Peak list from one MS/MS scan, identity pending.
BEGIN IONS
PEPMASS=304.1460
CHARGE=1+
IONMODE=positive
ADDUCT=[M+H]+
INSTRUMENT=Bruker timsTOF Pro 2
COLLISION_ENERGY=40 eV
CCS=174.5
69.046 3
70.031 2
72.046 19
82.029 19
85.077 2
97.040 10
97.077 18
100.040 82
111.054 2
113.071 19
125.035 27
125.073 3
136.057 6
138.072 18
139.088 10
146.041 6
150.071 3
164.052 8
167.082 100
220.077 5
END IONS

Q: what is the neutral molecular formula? C16H18FN3O2
Structure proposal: CC(C)c1nnc(CCC(=O)N2CCc3cc(F)ccc32)o1
